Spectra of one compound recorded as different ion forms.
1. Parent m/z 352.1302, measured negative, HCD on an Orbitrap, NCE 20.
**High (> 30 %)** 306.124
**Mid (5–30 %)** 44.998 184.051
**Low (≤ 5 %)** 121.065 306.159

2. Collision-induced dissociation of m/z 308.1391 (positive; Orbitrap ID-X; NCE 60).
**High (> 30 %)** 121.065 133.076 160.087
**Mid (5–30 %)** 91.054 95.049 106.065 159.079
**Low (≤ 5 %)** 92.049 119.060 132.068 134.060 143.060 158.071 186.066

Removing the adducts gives 307.1320 from 352.1302 as [M+HCOO]-, 307.1318 from 308.1391 as [M+H]+.
- MolecularFormula: C18H17N3O2
- Major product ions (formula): from the [M+H]+ precursor, 160.087 C9H10N3+; 159.079 C9H9N3+; 121.065 C8H9O+; 106.065 C7H8N+; 91.054 C7H7+
- Predicted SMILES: c1cc(CC(=O)Nc2ccc(-c3ccn[nH]3)cc2)cc(OC)c1
